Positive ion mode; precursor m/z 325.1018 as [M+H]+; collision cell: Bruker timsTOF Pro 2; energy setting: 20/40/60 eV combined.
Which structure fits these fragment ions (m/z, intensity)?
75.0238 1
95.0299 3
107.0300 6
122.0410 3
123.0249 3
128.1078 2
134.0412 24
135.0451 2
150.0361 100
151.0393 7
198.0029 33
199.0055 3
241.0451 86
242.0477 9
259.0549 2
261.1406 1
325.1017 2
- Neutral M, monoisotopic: 324.0944
- What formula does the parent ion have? C15H18FN2O3S+
- Assigned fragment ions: 241.0451 C10H10FN2O2S+; 198.0029 C8H5FNO2S+; 134.0412 C8H5FN+
- m/z 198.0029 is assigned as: C8H5FNO2S+
- Mass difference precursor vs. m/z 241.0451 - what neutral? C5H8O
- Formula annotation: C15H17FN2O3S
- What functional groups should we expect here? sulfonamide, benzene ring, indole, morpholine, aryl fluoride
- Structure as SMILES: c12cccc(F)c1c(S(=O)(=O)N1CCOCC13CCC3)c[nH]2
